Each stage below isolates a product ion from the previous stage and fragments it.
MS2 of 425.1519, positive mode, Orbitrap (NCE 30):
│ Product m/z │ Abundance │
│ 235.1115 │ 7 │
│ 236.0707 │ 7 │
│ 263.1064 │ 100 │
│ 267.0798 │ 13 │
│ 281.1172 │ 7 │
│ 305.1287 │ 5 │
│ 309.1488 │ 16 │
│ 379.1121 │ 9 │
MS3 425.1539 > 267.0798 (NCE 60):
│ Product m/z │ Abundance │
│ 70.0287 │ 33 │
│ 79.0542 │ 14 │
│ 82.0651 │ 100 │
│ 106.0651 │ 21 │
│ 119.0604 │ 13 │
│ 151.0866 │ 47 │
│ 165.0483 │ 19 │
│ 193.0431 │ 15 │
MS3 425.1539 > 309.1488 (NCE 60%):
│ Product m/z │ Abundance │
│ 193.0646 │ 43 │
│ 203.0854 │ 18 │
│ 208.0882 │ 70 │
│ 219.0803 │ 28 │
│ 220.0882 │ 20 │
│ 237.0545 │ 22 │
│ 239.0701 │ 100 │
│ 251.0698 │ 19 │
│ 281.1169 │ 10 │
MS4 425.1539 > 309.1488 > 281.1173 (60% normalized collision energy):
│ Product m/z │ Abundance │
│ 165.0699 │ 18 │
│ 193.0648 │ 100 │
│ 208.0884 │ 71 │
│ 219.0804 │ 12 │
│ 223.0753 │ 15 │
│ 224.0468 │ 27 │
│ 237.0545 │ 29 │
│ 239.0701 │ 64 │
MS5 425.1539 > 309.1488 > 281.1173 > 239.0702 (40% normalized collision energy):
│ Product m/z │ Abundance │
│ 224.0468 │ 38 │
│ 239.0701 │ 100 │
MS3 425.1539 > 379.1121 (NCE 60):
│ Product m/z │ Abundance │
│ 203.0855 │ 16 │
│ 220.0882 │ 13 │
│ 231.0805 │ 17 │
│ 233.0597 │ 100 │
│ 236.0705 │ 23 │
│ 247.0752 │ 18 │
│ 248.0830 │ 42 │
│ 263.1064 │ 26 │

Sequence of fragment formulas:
C23H25N2O4S+ -(C11H10O)-> C12H15N2O3S+
C23H25N2O4S+ -(C3H4N2OS)-> C20H21O3+ -(C2H4)-> C18H17O3+ -(C3H6)-> C15H11O3+
C23H25N2O4S+ -(C2H6O)-> C21H19N2O3S+
Question: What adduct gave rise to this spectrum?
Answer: [M+H]+
Question: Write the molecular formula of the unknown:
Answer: C23H24N2O4S
Question: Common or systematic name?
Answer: ETHYL 5-(2-METHOXYNAPHTHALEN-1-YL)-3-OXO-7-PROPYL-2H,3H,5H-[1,3]THIAZOLO[3,2-A]PYRIMIDINE-6-CARBOXYLATE
Question: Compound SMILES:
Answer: c1ccc2c(C3C(C(=O)OCC)=C(CCC)N=C4SCC(=O)N43)c(OC)ccc2c1
